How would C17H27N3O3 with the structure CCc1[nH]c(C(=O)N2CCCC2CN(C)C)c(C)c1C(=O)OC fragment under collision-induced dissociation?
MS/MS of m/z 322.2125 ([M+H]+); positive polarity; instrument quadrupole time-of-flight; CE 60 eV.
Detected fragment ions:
84.081 = 1000, 194.082 = 727, 162.056 = 421, 134.061 = 373, 106.066 = 290, 79.055 = 137, 77.039 = 123, 164.072 = 89, 79.018 = 70, 136.077 = 53, 151.063 = 48, 175.088 = 37, 134.025 = 37, 207.114 = 34, 138.092 = 33, 82.065 = 32, 123.068 = 30, 148.076 = 24, 119.038 = 24, 108.080 = 24
